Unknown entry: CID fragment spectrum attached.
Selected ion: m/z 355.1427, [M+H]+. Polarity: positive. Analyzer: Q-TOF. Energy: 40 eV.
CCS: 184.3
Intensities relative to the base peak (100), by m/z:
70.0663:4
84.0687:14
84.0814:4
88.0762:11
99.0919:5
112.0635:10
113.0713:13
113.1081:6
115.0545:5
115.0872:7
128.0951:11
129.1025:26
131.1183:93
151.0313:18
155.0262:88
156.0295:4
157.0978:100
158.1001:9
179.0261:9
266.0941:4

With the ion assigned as [M+H]+, the free molecule has mass 355.1427 - 1.0073 = 354.1354.
Mass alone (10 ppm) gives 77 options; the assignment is C17H23ClN2O4, error +2.2 ppm, RDBE 7.
So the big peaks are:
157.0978 C7H13N2O2+, loss of C10H11ClO2
155.0262 C8H8ClO+, loss of C9H16N2O3
151.0313 C9H8Cl+, loss of C8H16N2O4
131.1183 C6H15N2O+, loss of C11H9ClO3
129.1025 C6H13N2O+, loss of C11H11ClO3
113.0713 C5H9N2O+, loss of C12H15ClO3
84.0687 C4H8N2+, loss of C13H16ClO4
The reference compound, CC(CC(=O)N1CCN(CCO)CC1)(C(=O)O)c1ccc(Cl)cc1, has the formula C17H23ClN2O4.
